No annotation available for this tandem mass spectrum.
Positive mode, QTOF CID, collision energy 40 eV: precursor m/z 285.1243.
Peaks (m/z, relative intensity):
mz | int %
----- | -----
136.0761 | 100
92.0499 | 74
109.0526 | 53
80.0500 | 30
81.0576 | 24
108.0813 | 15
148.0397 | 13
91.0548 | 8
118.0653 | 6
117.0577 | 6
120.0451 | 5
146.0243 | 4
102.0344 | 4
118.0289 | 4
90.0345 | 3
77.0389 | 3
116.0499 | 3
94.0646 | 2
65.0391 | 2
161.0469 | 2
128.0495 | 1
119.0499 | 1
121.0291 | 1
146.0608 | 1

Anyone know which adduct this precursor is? [M+H]+
Deduce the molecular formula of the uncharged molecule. C16H16N2O3
Inferred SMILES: COc1cc(C#N)ccc1OCCn1ccc(C)cc1=O
What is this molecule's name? 3-methoxy-4-[2-(4-methyl-2-oxo-1,2-dihydropyridin-1-yl)ethoxy]benzonitrile
